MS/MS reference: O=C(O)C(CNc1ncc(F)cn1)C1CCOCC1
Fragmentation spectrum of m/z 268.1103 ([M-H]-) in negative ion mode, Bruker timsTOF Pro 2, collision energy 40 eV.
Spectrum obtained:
mass/charge;Relative
85.021;106
92.026;113
112.031;999
